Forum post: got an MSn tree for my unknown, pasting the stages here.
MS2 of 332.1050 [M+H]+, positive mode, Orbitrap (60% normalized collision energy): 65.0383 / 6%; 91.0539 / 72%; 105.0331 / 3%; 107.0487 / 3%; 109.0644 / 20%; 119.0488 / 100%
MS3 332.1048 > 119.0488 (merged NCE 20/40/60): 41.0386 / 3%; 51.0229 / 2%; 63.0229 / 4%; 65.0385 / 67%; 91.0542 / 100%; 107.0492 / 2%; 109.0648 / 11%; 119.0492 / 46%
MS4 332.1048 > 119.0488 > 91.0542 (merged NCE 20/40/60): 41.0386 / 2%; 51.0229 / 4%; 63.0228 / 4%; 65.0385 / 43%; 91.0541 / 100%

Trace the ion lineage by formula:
C18H19ClNO3+ -(C10H12ClNO2)-> C8H7O+ -(CO)-> C7H7+
Formula	C18H18ClNO3
Smiles	Cc1ccccc1C(=O)OCC(=O)NCCc1ccc(Cl)cc1
